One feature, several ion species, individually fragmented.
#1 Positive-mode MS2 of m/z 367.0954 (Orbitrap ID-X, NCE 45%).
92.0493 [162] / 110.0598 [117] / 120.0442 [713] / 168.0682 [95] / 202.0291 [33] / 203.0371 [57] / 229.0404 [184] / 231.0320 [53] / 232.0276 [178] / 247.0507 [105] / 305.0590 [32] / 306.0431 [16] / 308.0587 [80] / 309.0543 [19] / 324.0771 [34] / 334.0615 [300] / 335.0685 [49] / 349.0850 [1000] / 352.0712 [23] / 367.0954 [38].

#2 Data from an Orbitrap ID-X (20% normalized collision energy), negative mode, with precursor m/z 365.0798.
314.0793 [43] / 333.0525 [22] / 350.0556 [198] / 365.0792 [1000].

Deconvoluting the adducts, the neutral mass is 366.0881 from 367.0954 as [M+H]+; 366.0871 from 365.0798 as [M-H]-.
What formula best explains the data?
C19H15ClN4O2
Annotate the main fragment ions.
from the [M-H]- precursor, 350.0556 C18H11ClN4O2-, 314.0793 C18H10N4O2-
Structural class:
Pyridoindoles
Q: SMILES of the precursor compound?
COc1c(Cl)cc2c([nH]c3cnccc32)c1NC(=O)c1cccnc1C
